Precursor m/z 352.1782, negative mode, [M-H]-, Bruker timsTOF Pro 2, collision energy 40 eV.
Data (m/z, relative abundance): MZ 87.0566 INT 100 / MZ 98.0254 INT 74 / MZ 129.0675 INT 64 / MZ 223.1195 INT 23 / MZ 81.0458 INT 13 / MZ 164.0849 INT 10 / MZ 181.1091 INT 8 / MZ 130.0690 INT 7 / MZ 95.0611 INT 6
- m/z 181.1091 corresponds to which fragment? C8H13N4O-
- Predicted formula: C19H23N5O2
- What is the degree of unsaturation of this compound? 11
- Structure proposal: CC(=O)NC(Cc1c[nH]c2ccccc12)C(=O)N(C)Cc1cnn(C)c1
